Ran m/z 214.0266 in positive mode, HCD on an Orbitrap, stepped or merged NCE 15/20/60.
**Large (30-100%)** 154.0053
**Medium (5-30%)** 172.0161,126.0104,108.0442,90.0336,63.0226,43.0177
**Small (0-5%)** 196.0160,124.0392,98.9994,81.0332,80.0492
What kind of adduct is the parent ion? [M+H]+
Mass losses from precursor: C2H2O (ketene) to 172.0161
Determine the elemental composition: C9H8ClNO3
In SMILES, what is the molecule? CC(=O)Nc1c(Cl)cccc1C(=O)O
